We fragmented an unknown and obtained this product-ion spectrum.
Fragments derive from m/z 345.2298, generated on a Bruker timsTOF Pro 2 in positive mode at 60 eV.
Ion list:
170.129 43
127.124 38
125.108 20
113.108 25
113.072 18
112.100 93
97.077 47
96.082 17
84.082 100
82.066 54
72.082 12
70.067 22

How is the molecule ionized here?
[M+H]+
Neutral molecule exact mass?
344.2212
Assign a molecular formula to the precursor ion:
C19H29N4O2+
The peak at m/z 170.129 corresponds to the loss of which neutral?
C11H13NO
State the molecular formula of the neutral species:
C19H28N4O2
Candidate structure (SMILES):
C#CCOc1ccc(CCNC(=O)NCC2CN(C)CCN2C)cc1
